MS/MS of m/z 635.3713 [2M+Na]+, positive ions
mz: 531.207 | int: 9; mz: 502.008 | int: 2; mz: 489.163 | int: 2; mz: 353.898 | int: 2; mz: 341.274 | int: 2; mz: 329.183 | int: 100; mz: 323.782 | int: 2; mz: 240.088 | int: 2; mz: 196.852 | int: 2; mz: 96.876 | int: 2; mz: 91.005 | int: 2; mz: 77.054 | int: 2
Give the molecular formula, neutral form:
C13H22N8O
Groups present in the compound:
methoxy; tertiary amine; pyrrolidine
Structure, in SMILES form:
COC1CN(Cc2nnnn2C(C)(C)C)CC1c1c[nH]nn1
Which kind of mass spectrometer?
Bruker timsTOF Pro 2
Which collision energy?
stepped 20/40/60 eV
Collision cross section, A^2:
242.6
